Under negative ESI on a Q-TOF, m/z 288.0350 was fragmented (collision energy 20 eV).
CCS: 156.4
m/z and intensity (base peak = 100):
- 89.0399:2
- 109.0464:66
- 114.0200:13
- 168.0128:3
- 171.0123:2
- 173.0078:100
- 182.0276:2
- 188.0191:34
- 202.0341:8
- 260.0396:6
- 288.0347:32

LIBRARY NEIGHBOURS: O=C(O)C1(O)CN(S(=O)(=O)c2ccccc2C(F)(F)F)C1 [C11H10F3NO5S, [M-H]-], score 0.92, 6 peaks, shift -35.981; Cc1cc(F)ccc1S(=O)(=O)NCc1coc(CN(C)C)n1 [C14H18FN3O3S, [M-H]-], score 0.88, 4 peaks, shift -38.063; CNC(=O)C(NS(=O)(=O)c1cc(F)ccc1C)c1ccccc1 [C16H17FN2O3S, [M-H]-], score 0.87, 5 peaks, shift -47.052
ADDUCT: [M-H]-
FORMULA: C11H12FNO5S
NEUTRAL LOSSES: CO (carbon monoxide) to 260.0396
RDBE: 6
SMILES: Cc1cccc(F)c1S(=O)(=O)N1CC(O)(C(=O)O)C1
